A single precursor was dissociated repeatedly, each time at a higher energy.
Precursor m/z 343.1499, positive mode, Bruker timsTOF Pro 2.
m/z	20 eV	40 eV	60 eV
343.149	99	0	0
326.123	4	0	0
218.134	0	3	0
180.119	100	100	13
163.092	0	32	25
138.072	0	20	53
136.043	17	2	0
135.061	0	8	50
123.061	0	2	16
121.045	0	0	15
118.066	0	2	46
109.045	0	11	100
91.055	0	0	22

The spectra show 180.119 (C11H15FN+) as the strongest signal at low energy, with 109.045 (C7H6F+) taking its place at high energy.
ADDUCT	[M+H]+
FRAGMENTS	180.119 C11H15FN+, 163.092 C11H12F+, 138.072 C8H9FN+, 136.043 C4H10NO2S+, 135.061 C9H8F+, 123.061 C8H8F+, 121.045 C8H6F+, 118.066 C8H8N+
FORMULA	C16H23FN2O3S
SMILES	CC1CC(c2ccc(F)cc2)CN1C(=O)C(N)CCS(C)(=O)=O
